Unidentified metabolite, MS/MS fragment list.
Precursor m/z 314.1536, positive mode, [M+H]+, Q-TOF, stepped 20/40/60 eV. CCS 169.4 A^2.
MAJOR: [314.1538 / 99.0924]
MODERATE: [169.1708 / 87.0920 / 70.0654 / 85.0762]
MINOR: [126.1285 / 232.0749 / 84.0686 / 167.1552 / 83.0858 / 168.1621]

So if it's [M+H]+, the molecule itself is 314.1536 - 1.0073 = 313.1463 Da.
Of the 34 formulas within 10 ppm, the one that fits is C14H23N3O3S (+1.0 ppm, RDBE 5).
Given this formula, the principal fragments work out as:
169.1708 C10H21N2+, loss of C4H3NO3S
126.1285 C8H16N+, loss of C6H8N2O3S
99.0924 C5H11N2+, loss of C9H13NO3S
87.0920 C4H11N2+, loss of C10H13NO3S
85.0762 C4H9N2+, loss of C10H15NO3S
70.0654 C4H8N+, loss of C10H16N2O3S
Parts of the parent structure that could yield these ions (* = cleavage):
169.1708 *N1CCN(CC2CCCC2)CC1
99.0924 *CN1CCN(*)CC1
87.0920 *N1CCN(*)CC1
85.0762 *N1CCN(*)CC1
What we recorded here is 1-(cyclopentylmethyl)-4-[(1,2-oxazol-3-yl)methanesulfonyl]piperazine, with formula C14H23N3O3S and SMILES O=S(=O)(Cc1ccon1)N1CCN(CC2CCCC2)CC1.
